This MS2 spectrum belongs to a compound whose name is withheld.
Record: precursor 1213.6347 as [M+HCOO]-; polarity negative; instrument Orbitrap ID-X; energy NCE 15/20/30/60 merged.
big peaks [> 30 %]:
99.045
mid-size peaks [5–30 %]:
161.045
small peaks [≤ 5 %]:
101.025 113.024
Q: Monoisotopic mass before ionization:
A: 1168.6393
Q: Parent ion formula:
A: C61H97O24-
Q: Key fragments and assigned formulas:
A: 161.045 C6H9O5-; 113.024 C5H5O3-; 99.045 C5H7O2-
Q: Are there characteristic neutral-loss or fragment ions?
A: 113.024 = hexuronic-acid or hexose ring fragment
Q: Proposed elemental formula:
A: C60H96O22
Q: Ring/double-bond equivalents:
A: 13
Q: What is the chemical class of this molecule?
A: Steroids and steroid derivatives
Q: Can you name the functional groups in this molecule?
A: ester, ketone, alcohol, methoxy, glycoside, steroid-type tetracycle
Q: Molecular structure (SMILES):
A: CC=C(C)C(=O)OC1CC2C(CC=C3CC(OC4CC(OC)C(OC5CC(OC)C(OC6CC(OC)C(OC7CC(OC)C(OC8OC(CO)C(O)C(O)C8O)C(C)O7)C(C)O6)C(C)O5)C(C)O4)CCC32C)C2(O)CCC(C(C)=O)C12C
Q: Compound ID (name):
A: Hoodigoside I
Q: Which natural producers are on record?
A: Hoodia gordonii
